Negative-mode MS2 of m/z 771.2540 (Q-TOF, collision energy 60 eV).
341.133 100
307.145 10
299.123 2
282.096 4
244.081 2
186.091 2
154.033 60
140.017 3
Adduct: [2M-H]-
Formula: C20H22N2O4S
Groups: carboxylic acid, amide, benzene ring, piperidine, thiophene
Smiles: OC(=O)C1(c2ccccc2)CCN(C(=O)c2ccc(CNC(C)=O)s2)CC1
